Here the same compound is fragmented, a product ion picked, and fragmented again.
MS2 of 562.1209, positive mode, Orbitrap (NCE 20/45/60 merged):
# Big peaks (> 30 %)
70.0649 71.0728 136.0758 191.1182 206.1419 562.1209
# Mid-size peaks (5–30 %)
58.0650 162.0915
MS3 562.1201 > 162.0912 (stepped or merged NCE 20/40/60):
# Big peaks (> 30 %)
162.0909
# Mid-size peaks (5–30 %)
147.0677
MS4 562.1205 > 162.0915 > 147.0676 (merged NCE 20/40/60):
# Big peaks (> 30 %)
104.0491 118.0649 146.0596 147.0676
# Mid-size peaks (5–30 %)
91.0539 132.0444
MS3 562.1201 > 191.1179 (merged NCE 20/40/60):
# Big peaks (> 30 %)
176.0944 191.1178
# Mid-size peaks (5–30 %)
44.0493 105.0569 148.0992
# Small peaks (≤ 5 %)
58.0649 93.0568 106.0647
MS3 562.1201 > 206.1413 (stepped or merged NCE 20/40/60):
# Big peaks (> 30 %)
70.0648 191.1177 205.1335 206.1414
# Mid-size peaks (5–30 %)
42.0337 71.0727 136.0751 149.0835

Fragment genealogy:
C23H29BrN7O3S+ -(C13H17BrN6O2S)-> C10H12NO+ -(CH3)-> C9H9NO+
C23H29BrN7O3S+ -(C12H14BrN5O2S)-> C11H15N2O+
C23H29BrN7O3S+ -(C11H11BrN5O2S)-> C12H18N2O+
Question: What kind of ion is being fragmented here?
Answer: [M+H]+
Question: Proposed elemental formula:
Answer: C23H28BrN7O3S
Question: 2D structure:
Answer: CNS(=O)(=O)c1ccccc1Nc1nc(Nc2ccc(N3CCN(C)CC3)cc2OC)ncc1Br
Question: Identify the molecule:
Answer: ALK inhibitor 1
